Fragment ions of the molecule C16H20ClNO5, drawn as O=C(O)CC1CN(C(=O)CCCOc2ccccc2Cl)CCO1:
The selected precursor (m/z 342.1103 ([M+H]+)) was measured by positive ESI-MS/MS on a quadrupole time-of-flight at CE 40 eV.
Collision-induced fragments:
| m/z | rel. int. | ion |
|---|---|---|
| 85.0293 | 333 | C4H5O2+ |
| 86.0611 | 141 | C4H8NO+ |
| 88.0404 | 127 | C3H6NO2+ |
| 100.0765 | 29 | C5H10NO+ |
| 110.0610 | 26 | C6H8NO+ |
| 112.0763 | 143 | C6H10NO+ |
| 128.0713 | 189 | C6H10NO2+ |
| 130.0501 | 64 | C5H8NO3+ |
| 130.0870 | 576 | C6H12NO2+ |
| 141.0105 | 35 | C7H6ClO+ |
| 146.0821 | 77 | C6H12NO3+ |
| 214.1075 | 999 | C10H16NO4+ |
CCS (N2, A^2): 178.3
